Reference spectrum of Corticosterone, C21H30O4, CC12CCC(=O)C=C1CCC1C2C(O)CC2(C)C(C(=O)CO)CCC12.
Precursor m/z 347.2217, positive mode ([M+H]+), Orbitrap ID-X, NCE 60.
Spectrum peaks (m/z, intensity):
121.0648 = 100
105.0695 = 77
97.0647 = 62
93.0700 = 51
123.0799 = 51
91.0541 = 47
145.1014 = 47
107.0856 = 46
